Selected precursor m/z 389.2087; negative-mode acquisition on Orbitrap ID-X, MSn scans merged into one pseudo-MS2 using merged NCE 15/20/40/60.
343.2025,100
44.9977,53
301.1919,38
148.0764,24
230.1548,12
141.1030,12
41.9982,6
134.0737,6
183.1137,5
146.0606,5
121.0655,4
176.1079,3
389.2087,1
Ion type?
[M+HCOO]-
State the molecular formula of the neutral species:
C20H28N2O3
Neutral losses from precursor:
CH2O2 (formic acid from the adduct) to 343.2025
Which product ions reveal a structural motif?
41.9982 = cyanate
What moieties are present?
amide, benzene ring
Suggested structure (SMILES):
CCc1cccc2c1OCCC2NC(=O)C1(NC(C)=O)CCCCC1
